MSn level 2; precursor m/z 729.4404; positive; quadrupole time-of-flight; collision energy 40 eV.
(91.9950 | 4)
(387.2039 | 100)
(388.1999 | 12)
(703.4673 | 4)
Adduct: [2M+H]+
How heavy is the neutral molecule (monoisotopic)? 364.2162
Formula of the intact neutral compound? C20H29FN2O3
What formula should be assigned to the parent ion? C40H59F2N4O6+
